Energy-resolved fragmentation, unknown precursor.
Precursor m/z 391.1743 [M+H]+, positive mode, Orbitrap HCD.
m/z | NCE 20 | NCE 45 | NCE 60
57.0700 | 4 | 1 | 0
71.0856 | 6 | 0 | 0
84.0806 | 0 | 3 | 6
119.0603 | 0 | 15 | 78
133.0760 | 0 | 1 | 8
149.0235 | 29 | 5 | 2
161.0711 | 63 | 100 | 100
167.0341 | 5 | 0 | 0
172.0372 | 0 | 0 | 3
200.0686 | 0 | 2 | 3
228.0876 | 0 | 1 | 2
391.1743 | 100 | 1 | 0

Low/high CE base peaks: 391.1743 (C20H22F3N4O+) / 161.0711 (C9H9N2O+).
{"formula": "C20H21F3N4O", "smiles": "O=c1[nH]c2ccccc2n1CCN1CCN(c2cccc(C(F)(F)F)c2)CC1", "name": "Flibanserin"}
